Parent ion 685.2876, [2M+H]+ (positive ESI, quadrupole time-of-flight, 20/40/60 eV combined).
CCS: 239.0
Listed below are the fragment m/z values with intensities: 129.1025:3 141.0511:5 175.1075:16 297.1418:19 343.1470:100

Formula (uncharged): C16H20F2N2O4. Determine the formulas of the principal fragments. 175.1075 C7H15N2O3+; 141.0511 C8H7F2+. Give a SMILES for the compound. CN(CC(=O)O)C1CN(C(=O)CCc2cc(F)ccc2F)CC1O.
